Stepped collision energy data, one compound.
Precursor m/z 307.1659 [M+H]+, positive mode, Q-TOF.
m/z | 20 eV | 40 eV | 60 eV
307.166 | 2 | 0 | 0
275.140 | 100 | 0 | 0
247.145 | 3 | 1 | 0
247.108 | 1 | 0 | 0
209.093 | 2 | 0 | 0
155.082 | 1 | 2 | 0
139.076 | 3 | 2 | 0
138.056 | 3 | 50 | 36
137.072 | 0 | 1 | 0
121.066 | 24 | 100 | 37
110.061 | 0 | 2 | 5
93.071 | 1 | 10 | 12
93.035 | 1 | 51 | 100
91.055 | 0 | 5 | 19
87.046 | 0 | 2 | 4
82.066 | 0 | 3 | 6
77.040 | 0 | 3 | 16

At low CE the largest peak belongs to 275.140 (C15H19N2O3+); by high CE, 93.035 (C6H5O+) is largest.
Which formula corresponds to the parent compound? C16H22N2O4
Structure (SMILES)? O=C(OC)C1C2CCC(C2)C1NC(=O)c1ncoc1C(C)C
